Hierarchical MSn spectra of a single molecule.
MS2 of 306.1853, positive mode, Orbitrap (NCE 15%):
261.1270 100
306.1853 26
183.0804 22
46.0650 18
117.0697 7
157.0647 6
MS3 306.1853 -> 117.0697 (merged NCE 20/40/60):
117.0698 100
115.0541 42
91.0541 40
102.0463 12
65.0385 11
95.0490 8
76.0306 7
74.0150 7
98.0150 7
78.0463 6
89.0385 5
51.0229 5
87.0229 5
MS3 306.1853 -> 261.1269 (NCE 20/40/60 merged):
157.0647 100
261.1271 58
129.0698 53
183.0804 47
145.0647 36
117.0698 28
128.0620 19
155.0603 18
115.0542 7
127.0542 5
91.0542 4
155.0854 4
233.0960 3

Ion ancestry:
C21H24NO+ -(C12H15NO)-> C9H9+
C21H24NO+ -(C2H7N)-> C19H17O+
Question: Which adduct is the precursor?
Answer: [M+H]+
Question: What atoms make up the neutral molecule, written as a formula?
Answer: C21H23NO
Question: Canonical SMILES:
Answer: CN(C)C(CCOc1cccc2ccccc12)c1ccccc1
Question: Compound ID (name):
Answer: Dapoxetine
